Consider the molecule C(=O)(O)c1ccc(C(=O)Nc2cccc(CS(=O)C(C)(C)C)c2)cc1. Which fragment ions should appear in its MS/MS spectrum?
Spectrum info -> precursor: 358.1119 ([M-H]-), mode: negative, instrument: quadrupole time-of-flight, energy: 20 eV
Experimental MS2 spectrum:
209.085/2
240.050/7 C14H10NOS-
253.075/100 C15H11NO3-
284.040/25 C15H10NO3S-
301.040/3 C15H11NO4S-
302.049/4 C15H12NO4S-
358.111/3 C19H20NO4S-
CCS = 194.2
